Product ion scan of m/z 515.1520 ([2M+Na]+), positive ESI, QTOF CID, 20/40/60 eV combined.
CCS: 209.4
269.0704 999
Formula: C13H11FN2O2
Precursor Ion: C26H22F2N4NaO4+
